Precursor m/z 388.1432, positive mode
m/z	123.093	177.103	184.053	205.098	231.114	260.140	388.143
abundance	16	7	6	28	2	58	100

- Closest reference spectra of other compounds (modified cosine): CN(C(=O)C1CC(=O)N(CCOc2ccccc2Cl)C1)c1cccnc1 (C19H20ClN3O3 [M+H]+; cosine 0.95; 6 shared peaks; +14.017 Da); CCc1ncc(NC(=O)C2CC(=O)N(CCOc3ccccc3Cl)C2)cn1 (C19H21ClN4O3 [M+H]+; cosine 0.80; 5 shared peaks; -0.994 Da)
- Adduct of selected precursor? [M+H]+
- Possible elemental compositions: C20H22ClN3O3 (+2.5 ppm), C15H19F6N3O2 (-5.7 ppm), C14H27Cl2N3O5 (+8.1 ppm); 110 CHNOPSFCl formulas within 10 ppm
- Top-ranked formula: C20H22ClN3O3
- Functional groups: amide, lactam, benzene ring, pyridine, aryl chloride
- Give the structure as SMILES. CCN(C(=O)C1CC(=O)N(CCOc2ccccc2Cl)C1)c1cccnc1
- Instrument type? Bruker timsTOF Pro 2
- Collision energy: 20 eV
- CCS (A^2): 184.5
